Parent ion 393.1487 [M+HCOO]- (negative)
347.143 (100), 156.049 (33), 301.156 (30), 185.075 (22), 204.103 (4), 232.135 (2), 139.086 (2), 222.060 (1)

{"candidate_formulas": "C18H24N2O3S (-0.8 ppm), C20H25ClO3 (+3.7 ppm), C12H22FN6O3P (+8.6 ppm); 65 CHNOPSFCl formulas within 10 ppm", "formula": "C18H24N2O3S", "neutral_losses": "CH2O2 (formic acid from the adduct) to 347.143", "groups": "amide, methoxy, thioether, benzene ring", "name": "N-(cyclopropylmethyl)-3-[3-(4-methoxyphenyl)propanoyl]-1,3-thiazolidine-4-carboxamide", "smiles": "C1(C(=O)NCC2CC2)CSCN1C(=O)CCc1ccc(OC)cc1", "instrument": "Bruker timsTOF Pro 2", "collision_energy": "20 eV", "ccs": "192.9"}
